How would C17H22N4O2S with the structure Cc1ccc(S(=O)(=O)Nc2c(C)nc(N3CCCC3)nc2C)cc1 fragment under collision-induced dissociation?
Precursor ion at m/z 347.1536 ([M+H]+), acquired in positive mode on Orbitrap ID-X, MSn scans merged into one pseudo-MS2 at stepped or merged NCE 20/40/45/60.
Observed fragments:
192.1370|100
164.1057|32
95.0603|26
123.0790|23
163.0978|22
347.1534|12
55.0417|7
54.0338|7
122.0712|7
96.0681|6
42.0339|6
137.0947|5
146.0713|4
149.0822|4
79.0416|3
80.0494|3
